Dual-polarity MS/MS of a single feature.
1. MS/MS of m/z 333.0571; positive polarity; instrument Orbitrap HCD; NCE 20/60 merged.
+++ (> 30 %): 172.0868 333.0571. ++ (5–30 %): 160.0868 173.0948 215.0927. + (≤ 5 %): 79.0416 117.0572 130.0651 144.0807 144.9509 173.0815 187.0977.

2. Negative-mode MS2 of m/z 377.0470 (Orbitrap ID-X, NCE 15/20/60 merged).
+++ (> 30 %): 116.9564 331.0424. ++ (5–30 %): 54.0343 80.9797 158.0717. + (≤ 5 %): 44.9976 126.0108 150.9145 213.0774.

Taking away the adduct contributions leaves 332.0498 from 333.0571 as [M+H]+, 332.0488 from 377.0470 as [M+HCOO]-.
Formula: C15H13ClN4OS
Fragments: from the [M+H]+ precursor, 215.0927 C11H11N4O+; 187.0977 C10H11N4+; 173.0948 C10H11N3+; 172.0868 C10H10N3+; 160.0868 C9H10N3+
Smiles: Cn1nc(-c2ccncc2)cc1CNC(=O)c1ccc(Cl)s1
